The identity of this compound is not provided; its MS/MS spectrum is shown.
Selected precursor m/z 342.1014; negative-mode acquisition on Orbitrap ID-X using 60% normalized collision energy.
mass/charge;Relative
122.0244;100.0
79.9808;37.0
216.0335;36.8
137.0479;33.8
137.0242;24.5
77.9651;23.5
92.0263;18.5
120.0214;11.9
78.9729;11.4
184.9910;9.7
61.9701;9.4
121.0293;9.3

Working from [M-H]-: M = 342.1014 + 1.0073 = 343.1087 Da.
How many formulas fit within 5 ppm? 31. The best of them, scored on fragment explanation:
C17H18N3O3P +0.3 ppm, 75%
C15H21NO6S -0.8 ppm, 100%
C9H22N5O5PS +2.2 ppm, 100%
C16H22FNO2S2 +3.1 ppm, 78%
C16H17N5O2S -4.7 ppm, 78%
Parsimony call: C15H21NO6S (-0.8 ppm, RDBE 6) beats C9H22N5O5PS, which covers the fragments equally but needs more heteroatom kinds.
Explaining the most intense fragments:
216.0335 C8H10NO4S-, loss of C7H10O2
120.0214 C7H4O2-, loss of C8H16NO4S
92.0263 C6H4O-, loss of C9H16NO5S
79.9808 H2NO2S-, loss of C15H18O4
77.9651 NO2S-, loss of C15H20O4
Interpreted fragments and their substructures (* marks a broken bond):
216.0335 *NS(=O)(=O)c1cc(OC)ccc1OC
79.9808 *NS(*)(=O)=O
77.9651 *NS(*)(=O)=O
Verdict: COc1ccc(OC)c(S(=O)(=O)NC2(CC(=O)O)CCCC2)c1 (formula C15H21NO6S).
